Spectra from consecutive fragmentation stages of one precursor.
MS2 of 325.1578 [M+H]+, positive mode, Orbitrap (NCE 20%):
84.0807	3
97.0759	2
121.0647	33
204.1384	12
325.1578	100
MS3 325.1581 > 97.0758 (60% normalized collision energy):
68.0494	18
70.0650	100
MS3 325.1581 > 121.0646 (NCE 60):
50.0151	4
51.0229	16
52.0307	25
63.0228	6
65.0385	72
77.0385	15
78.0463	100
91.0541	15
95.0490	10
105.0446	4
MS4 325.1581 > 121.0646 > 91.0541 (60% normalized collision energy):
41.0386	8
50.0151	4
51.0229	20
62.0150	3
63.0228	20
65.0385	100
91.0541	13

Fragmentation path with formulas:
C16H25N2O3S+ -(C11H16O3S)-> C5H9N2+
C16H25N2O3S+ -(C8H16N2O2S)-> C8H9O+ -(CH2O)-> C7H7+
{"formula": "C16H24N2O3S", "smiles": "COc1cccc(CN2CCCC(NS(=O)(=O)C3CC3)C2)c1"}
